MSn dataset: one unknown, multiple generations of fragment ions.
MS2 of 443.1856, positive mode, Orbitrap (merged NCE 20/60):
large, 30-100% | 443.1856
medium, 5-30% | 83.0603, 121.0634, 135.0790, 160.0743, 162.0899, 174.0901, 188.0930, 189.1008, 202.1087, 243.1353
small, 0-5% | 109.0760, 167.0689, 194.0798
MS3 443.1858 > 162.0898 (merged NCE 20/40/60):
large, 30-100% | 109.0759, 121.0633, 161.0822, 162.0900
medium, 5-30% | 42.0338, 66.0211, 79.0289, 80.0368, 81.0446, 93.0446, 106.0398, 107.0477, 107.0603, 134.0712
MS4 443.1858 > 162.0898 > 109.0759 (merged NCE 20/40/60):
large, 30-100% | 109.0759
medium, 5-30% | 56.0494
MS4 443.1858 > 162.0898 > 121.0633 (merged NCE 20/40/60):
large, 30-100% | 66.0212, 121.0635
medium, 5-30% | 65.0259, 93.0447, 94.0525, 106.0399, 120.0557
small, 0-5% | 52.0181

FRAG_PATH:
C21H27N6O3S+ -(C13H17N2O3S)-> C8H10N4+ -(C2H3N)-> C6H7N3+
ADDUCT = [M+H]+
FORMULA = C21H26N6O3S
SMILES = COc1cc(S(=O)(=O)N2CCN(c3cc(-n4ccnc4C)ncn3)CC2)c(C)cc1C
